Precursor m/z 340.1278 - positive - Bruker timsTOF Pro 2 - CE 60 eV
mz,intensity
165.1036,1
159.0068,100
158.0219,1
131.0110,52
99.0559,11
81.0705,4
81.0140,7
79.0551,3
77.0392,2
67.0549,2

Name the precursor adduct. [M+H]+. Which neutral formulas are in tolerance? C16H16F3N3O2 (+3.1 ppm), C14H21N5OS2 (+5.2 ppm), C11H17N9O2S (-6.1 ppm), C13H25NO5S2 (+9.2 ppm); 62 CHNOPSFCl formulas within 10 ppm. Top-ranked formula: C16H16F3N3O2. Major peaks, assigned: 159.0068 C7H2F3O+, 131.0110 C6H2F3+, 99.0559 C4H7N2O+. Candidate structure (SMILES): Cc1nnc(CC2CCC(NC(=O)c3cc(F)c(F)cc3F)C2)o1.
